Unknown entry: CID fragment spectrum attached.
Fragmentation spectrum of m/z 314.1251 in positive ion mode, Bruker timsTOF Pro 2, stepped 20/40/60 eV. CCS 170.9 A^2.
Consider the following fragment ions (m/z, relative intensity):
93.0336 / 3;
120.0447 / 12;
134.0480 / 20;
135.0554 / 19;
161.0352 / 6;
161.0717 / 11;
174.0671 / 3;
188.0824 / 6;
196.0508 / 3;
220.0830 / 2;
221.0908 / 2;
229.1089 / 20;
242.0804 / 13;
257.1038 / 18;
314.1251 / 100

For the [M+H]+ case the neutral comes to 314.1251 - 1.0073 = 313.1178 Da.
35 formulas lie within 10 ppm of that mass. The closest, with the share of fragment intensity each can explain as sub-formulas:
C15H15N5O3 +1.1 ppm, 100%
C10H16ClN9O +3.8 ppm, 100%
C13H20N3O4P -4.2 ppm, 98%
C9H16N9O2P +4.4 ppm, 100%
C13H14F3N5O +8.9 ppm, 93%
Tied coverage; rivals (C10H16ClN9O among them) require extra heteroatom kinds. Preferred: C15H15N5O3, +1.1 ppm, RDBE 11.
Reading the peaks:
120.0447 C7H6NO+, loss of C8H10N4O2
93.0336 C6H5O+, loss of C9H11N5O2
Fragments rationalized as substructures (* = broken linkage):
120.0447 *CN(*)c1ccccc1O
93.0336 *c1ccccc1O
Name: 8-(2-hydroxyphenyl)-1,3-dimethyl-1H,2H,3H,4H,6H,7H,8H-imidazo[1,2-g]purine-2,4-dione; Formula: C15H15N5O3; SMILES: Cn1c(=O)c2c(nc3n2CCN3c2ccccc2O)n(C)c1=O
